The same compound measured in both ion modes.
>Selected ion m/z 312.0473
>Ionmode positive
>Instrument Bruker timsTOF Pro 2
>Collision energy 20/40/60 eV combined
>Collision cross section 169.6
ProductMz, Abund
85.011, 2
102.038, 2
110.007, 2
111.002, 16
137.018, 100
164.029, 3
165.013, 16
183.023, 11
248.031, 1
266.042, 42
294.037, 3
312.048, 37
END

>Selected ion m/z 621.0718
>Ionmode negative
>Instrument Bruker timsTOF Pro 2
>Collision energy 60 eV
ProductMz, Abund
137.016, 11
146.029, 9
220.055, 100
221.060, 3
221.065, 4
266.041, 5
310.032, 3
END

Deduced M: 311.0400 from 312.0473 as [M+H]+; 311.0395 from 621.0718 as [2M-H]-.
Formula	C12H13N3O3S2
Fragments	from the [2M-H]- precursor, 220.055 C10H10N3OS-, 146.029 C5H8NO2S-
Smiles	O=C(Cc1cn2ccsc2n1)NC1(C(=O)O)CCSC1
